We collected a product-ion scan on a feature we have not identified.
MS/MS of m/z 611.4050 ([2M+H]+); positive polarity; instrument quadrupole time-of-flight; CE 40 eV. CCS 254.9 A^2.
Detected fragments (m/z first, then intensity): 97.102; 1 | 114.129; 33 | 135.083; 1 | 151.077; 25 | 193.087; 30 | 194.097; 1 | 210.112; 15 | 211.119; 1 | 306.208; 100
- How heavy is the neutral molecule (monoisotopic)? 305.1991
- What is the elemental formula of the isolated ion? C36H55N2O6+
- Fragment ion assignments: 306.208 C18H28NO3+, 210.112 C11H16NO3+, 193.087 C11H13O3+, 151.077 C9H11O2+, 114.129 C7H16N+
- Annotate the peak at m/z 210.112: C11H16NO3+
- MolecularFormula: C18H27NO3
- Unsaturation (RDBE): 6
- Functional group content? amide, methoxy, benzene ring
- Output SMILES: COc1ccc(CCC(=O)NC2CCCCCC2)cc1OC
- Which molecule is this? N-cycloheptyl-3-(3,4-dimethoxyphenyl)propanamide
